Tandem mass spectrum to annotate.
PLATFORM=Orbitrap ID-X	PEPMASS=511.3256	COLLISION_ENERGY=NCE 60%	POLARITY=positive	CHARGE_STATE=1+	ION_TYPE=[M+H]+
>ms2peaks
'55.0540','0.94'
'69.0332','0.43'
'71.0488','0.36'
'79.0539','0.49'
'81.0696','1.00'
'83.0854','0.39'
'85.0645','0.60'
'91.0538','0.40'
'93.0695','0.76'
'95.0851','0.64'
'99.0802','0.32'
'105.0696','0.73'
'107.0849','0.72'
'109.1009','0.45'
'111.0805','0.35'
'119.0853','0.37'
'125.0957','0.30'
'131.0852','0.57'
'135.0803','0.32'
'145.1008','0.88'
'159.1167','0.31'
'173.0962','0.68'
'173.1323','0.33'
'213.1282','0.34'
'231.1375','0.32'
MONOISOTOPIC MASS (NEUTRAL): 510.3193
What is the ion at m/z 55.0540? C4H7+
Single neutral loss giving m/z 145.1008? C17H34O8
Proposed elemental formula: C28H46O8
NP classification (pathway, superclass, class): Terpenoids > Steroids > Ecdysteroids
Groups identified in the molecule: ketone; alcohol; steroid-type tetracycle
Predicted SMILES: CC(CC(O)C(C)(O)C1CCC2(O)C3=CC(=O)C4CC(O)C(O)CC4(C)C3CCC12C)C(C)(O)CO
